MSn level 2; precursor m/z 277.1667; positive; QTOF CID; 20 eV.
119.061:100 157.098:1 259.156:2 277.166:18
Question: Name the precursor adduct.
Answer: [M+H]+
Question: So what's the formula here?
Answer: C14H20N4O2
Question: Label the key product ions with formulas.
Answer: 119.061 C7H7N2+
Question: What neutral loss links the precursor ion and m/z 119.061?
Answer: C7H14N2O2
Question: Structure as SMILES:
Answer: Cn1cc(CN2CCCC(O)(CC(N)=O)C2)cc1C#N
Question: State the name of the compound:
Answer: 2-{1-[(5-cyano-1-methyl-1H-pyrrol-3-yl)methyl]-3-hydroxypiperidin-3-yl}acetamide
